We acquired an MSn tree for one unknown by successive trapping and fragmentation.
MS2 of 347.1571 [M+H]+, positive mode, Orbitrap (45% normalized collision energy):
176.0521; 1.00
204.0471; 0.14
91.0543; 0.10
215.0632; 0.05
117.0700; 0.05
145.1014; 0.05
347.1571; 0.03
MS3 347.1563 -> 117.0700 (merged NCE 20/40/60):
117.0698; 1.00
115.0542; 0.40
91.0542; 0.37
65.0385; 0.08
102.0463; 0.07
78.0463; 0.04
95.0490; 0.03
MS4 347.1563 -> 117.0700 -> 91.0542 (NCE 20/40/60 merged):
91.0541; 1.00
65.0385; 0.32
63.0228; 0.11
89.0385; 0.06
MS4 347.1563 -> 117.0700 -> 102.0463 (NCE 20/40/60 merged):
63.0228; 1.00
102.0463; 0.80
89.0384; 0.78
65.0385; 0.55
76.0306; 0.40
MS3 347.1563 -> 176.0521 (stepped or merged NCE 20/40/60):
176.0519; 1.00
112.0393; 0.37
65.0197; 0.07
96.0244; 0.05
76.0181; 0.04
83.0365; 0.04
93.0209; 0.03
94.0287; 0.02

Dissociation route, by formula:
C19H21F2N2O2+ -(C10H12F2N2O2)-> C9H9+ -(C2H2)-> C7H7+
C19H21F2N2O2+ -(C10H12F2N2O2)-> C9H9+ -(CH3)-> C8H6+
Question: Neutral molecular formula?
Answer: C19H20F2N2O2
Question: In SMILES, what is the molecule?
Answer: O=C(c1cc(OCC(F)F)ccn1)N1CCC(Cc2ccccc2)C1
